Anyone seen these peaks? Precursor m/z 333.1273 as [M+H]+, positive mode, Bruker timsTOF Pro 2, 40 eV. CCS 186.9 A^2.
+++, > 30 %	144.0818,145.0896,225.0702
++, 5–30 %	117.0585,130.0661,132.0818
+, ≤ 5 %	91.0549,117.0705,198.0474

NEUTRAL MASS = 332.1195
FORMULA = C17H20N2O3S
PRECURSOR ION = C17H21N2O3S+
FRAGMENTS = 225.0702 C10H13N2O2S+; 145.0896 C10H11N+; 144.0818 C10H10N+
DIAGNOSTIC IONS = 91.0549 = benzyl/tropylium
SMILES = Cc1cccc(OCCN2CCc3cc(S(N)(=O)=O)ccc32)c1
